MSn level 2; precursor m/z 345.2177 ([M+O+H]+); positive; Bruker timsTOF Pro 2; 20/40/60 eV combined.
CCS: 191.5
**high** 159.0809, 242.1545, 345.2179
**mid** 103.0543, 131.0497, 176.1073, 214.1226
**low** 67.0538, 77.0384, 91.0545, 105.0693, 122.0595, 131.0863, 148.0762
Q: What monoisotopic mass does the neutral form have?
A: 328.2151
Q: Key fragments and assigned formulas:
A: 242.1545 C16H20NO+; 176.1073 C11H14NO+; 159.0809 C11H11O+
Q: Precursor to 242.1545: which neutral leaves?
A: C4H9NO2
Q: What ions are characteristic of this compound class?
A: 91.0545 = benzyl/tropylium
Q: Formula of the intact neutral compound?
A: C20H28N2O2
Q: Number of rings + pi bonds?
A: 8
Q: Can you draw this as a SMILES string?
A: O=C(NC1CCCC1N1CCC(O)C1)c1cccc(C2CCC2)c1
